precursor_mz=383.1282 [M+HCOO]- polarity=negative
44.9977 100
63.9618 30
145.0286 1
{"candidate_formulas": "C16H22N2O4S (-0.1 ppm), C14H24F2N2OS2 (+0.5 ppm), C18H24Cl2N2 (-4.9 ppm); 35 CHNOPSFCl formulas within 5 ppm", "formula": "C16H22N2O4S", "smiles": "CC(=O)NCC(=O)N1CCC(S(=O)(=O)Cc2ccccc2)CC1", "instrument": "Orbitrap ID-X", "collision_energy": "60% (normalized)"}
